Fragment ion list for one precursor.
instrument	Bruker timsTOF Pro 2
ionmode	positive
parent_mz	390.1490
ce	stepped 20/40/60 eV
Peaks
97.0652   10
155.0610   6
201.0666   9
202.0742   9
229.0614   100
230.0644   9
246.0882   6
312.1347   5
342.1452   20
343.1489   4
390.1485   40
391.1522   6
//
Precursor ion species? [M+H]+. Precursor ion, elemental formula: C19H24N3O4S+. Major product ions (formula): 342.1452 C18H20N3O4+, 312.1347 C17H18N3O3+, 246.0882 C12H12N3O3+, 229.0614 C12H9N2O3+, 202.0742 C11H10N2O2+, 201.0666 C11H9N2O2+, 155.0610 C10H7N2+, 97.0652 C6H9O+. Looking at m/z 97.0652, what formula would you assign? C6H9O+. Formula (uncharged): C19H23N3O4S. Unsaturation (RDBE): 10. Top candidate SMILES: CSC1(CNC(=O)c2ccc(-n3ncc(C(=O)O)c3C)cc2)CCOCC1.
